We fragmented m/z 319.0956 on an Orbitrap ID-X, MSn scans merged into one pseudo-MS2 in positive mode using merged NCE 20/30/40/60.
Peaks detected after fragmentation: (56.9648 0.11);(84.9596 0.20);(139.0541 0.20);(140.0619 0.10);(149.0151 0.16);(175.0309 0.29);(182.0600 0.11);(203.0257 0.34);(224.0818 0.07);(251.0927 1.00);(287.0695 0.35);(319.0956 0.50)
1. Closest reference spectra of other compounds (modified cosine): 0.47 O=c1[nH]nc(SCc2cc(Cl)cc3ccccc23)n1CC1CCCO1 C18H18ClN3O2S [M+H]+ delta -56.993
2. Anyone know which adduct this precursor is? [M+H]+
3. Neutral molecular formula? C15H15ClN4O2
4. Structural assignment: CCC1=C(C(=O)OC)C(c2ccccc2Cl)N2NC=NC2=N1
